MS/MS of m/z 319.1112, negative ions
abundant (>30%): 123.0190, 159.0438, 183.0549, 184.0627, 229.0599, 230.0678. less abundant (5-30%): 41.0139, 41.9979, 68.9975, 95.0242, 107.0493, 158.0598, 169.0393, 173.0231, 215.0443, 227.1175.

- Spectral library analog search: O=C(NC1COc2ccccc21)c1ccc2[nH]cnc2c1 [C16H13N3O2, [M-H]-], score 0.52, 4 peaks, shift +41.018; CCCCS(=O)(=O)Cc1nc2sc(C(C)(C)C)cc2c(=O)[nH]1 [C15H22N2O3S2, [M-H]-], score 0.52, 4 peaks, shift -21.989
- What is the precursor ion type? [M-H]-
- Exact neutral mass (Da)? 320.1195
- Formula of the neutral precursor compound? C16H20N2O3S
- Marker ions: 41.9979 = cyanate
- Please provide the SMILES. CCCOc1ccc(Cc2c(O)nc(SC)[nH]c2=O)cc1C
- Which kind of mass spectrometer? Orbitrap ID-X
- Which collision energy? 60% (normalized)
